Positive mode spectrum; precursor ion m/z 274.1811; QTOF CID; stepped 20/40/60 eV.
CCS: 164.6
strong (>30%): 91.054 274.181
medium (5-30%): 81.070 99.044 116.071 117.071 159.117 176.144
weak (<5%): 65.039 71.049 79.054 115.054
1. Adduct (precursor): [M+H]+
2. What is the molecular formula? C17H23NO2
3. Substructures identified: amide, benzene ring
4. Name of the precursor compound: N-[(1-phenylcyclopentyl)methyl]oxolane-3-carboxamide
5. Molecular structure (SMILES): C1(C(=O)NCC2(c3ccccc3)CCCC2)CCOC1
